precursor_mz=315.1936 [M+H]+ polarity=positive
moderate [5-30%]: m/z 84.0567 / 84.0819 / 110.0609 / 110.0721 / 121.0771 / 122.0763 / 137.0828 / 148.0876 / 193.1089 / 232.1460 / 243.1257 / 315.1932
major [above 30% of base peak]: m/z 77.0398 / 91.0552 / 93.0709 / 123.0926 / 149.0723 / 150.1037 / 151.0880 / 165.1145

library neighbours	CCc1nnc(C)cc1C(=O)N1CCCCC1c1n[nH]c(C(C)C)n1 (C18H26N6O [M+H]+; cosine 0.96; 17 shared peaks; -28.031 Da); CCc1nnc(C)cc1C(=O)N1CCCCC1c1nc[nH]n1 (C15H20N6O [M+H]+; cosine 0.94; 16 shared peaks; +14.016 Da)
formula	C16H22N6O
precursor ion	C16H23N6O+
fragments	165.1145 C8H13N4+; 151.0880 C8H11N2O+; 150.1037 C8H12N3+; 149.0723 C8H9N2O+; 123.0926 C7H11N2+
smiles	CCc1nnc(C)cc1C(=O)N1CCCCC1c1n[nH]c(C)n1
instrument	Bruker timsTOF Pro 2
collision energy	40 eV
ccs	176.3
